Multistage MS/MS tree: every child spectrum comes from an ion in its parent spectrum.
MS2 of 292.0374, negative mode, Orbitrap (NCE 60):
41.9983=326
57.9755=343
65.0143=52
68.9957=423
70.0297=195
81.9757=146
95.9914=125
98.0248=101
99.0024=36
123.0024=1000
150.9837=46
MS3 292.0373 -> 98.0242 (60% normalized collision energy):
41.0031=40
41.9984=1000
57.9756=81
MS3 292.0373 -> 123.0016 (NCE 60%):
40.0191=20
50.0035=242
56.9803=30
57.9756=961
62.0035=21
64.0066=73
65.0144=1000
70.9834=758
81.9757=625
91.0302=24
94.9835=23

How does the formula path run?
C10H9F3N3O2S- -(C6H5F3N2S)-> C4H4NO2-
Precursor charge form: [M-H]-
Empirical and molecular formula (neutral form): C10H10F3N3O2S
Putative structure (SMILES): CC(O)(CNC(=O)c1csc2cncn12)C(F)(F)F
Substance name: N-(3,3,3-trifluoro-2-hydroxy-2-methylpropyl)imidazo[4,3-b][1,3]thiazole-3-carboxamide
